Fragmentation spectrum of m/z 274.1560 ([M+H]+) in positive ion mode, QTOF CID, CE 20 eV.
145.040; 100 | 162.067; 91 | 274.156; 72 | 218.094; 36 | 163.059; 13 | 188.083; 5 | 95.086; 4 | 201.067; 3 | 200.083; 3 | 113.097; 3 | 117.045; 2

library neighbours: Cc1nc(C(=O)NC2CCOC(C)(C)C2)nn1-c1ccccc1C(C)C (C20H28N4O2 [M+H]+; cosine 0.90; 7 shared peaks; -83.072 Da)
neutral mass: 273.1477
formula: C15H19N3O2
smiles: CC1(C)CC(NC(=O)c2cc3cccnc3[nH]2)CCO1
name: N-(2,2-dimethyloxan-4-yl)-1H-pyrrolo[2,3-b]pyridine-2-carboxamide
